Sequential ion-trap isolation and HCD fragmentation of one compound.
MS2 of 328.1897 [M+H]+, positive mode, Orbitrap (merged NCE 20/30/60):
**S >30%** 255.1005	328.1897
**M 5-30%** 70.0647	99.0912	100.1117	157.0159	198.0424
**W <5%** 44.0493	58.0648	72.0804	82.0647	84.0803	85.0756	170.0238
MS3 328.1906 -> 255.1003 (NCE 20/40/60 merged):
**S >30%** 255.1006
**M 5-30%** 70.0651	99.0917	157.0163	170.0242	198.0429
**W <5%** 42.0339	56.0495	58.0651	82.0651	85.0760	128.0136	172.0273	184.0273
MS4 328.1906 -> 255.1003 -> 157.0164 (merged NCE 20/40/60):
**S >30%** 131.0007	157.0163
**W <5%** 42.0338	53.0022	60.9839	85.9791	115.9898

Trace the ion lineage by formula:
C15H27ClN5O+ -(C4H11N)-> C11H16ClN4O+ -(C5H10N2)-> C6H6ClN2O+
What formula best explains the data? C15H26ClN5O
Name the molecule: 4-chloro-2-[2-(diethylamino)ethyl]-5-(4-methyl-1-piperazinyl)-3(2H)-pyridazinone
Can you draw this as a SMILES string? Clc1c(N2CCN(C)CC2)cnn(CCN(CC)CC)c1=O
